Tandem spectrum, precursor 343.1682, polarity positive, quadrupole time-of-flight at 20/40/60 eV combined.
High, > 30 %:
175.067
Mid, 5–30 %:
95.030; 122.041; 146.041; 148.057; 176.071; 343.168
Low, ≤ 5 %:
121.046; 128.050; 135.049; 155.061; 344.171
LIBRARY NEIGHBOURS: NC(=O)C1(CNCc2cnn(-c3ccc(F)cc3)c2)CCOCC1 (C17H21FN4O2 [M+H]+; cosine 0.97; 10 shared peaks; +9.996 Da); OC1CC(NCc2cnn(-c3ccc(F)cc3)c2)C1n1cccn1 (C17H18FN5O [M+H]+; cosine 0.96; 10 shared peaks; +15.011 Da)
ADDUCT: [M+H]+
CANDIDATE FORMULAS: C14H28F2N2OS2 (-0.6 ppm), C17H19FN6O (+1.4 ppm), C19H25F3S (-5.8 ppm), C12H28ClN4O3P (+6.3 ppm), C17H24F2N2OS (+9.3 ppm); 55 CHNOPSFCl formulas within 10 ppm
FORMULA: C17H19FN6O
FRAGMENTS: 175.067 C10H8FN2+, 146.041 C9H5FN+, 95.030 C6H4F+
SMILES: C1(c2c[nH]nn2)CN(Cc2cnn(-c3ccc(F)cc3)c2)CC1OC
